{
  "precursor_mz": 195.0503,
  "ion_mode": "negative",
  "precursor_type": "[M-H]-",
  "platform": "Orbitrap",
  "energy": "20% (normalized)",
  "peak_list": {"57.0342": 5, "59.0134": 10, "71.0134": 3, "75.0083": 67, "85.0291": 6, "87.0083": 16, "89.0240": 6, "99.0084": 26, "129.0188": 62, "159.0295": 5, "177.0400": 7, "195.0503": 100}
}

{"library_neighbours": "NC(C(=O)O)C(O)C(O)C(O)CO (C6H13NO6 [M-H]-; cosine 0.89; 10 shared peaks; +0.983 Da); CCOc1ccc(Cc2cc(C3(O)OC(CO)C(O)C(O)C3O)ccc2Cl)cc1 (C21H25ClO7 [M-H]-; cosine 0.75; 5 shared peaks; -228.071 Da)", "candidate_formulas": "C7H11ClF2N2 (-1.6 ppm), C5H7F3N4O (+1.9 ppm), C7H13FO3S (+3.2 ppm), C6H12O7 (-3.7 ppm)", "formula": "C6H12O7", "precursor_ion": "C6H11O7-", "fragments": "177.0400 C6H9O6-, 129.0188 C5H5O4-, 99.0084 C4H3O3-, 89.0240 C3H5O3-, 87.0083 C3H3O3-, 85.0291 C4H5O2-, 75.0083 C2H3O3-, 59.0134 C2H3O2-", "neutral_losses": "H2O (water) to 177.0400", "rdbe": "1", "name": "gluconic acid", "smiles": "OC(C(O)CO)C(O)C(O)C(=O)O"}
